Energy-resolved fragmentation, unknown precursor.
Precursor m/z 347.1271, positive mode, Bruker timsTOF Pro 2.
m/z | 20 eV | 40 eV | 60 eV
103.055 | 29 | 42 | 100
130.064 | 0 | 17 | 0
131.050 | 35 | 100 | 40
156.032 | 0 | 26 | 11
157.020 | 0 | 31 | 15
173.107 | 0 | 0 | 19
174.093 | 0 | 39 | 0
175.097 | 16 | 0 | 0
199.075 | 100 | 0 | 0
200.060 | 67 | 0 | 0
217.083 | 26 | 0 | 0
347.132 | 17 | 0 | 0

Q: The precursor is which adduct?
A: [M+H]+
Q: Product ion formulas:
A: 200.060 C8H11ClN3O+, 174.093 C11H12NO+, 173.107 C11H13N2+, 156.032 C6H7ClN3+, 131.050 C9H7O+, 130.064 C9H8N+, 103.055 C8H7+
Q: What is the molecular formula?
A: C17H19ClN4O2
Q: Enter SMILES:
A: Cc1c(Cl)c(C(=O)N2CCNC(=O)CC2c2ccccc2)nn1C
